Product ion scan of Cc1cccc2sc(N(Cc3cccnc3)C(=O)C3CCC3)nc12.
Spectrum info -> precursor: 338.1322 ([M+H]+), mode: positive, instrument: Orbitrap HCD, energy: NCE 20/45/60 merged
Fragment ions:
{55.0541, 7} | {92.0493, 13} | {93.0572, 18} | {239.0639, 20} | {255.0826, 11} | {256.0904, 25} | {292.0906, 8} | {338.1321, 100}
